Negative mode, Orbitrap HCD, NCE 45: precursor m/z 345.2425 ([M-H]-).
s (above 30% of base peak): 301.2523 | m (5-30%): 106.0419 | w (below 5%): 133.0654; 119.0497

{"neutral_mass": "346.2508", "formula": "C22H34O3", "class": "Benzene and substituted derivatives / Benzoic acids and derivatives", "smiles": "C(CCCCCCC=CCCCCCC)c1cccc(O)c1C(=O)O", "name": "Ginkgolic acid", "reported_from": "Ginkgo biloba, Anacardium occidentale"}
